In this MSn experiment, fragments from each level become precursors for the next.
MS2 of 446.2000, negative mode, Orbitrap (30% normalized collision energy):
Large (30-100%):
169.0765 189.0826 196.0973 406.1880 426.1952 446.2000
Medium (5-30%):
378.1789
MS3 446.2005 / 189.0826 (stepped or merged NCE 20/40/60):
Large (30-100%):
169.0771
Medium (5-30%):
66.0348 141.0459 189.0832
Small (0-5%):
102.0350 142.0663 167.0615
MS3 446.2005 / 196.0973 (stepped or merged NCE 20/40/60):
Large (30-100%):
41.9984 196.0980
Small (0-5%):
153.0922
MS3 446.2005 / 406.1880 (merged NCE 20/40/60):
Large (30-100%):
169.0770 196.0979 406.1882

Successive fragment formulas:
C22H26F2N5O3-, minus C12H12F2N4 gives C10H14NO3-
C22H26F2N5O3-, minus F2H2 gives C22H24N5O3-
Adduct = [M-H]-
Formula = C22H27F2N5O3
Smiles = CC(F)(F)c1ccc(Cn2cc(CCNC(=O)C34CCC(C(=O)O)(CC3)CC4)nn2)nc1
